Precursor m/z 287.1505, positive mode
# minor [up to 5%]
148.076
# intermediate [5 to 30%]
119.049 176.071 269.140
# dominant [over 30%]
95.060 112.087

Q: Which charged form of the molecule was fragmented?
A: [M+H]+
Q: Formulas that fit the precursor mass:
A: C15H18N4O2 (+0.9 ppm), C15H26OS2 (+2.5 ppm), C12H22ClF3N2 (+3.0 ppm); 11 CHNOPSFCl formulas within 5 ppm
Q: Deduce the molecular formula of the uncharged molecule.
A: C15H18N4O2
Q: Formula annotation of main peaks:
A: 269.140 C15H17N4O+, 176.071 C10H10NO2+, 119.049 C8H7O+, 112.087 C5H10N3+, 95.060 C5H7N2+
Q: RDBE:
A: 9
Q: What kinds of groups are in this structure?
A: amide; benzene ring; pyrazole
Q: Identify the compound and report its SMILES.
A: Cc1ccc(C(=O)NCC(=O)NCc2ccn(C)n2)cc1
Q: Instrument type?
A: Orbitrap ID-X
Q: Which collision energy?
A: NCE 20
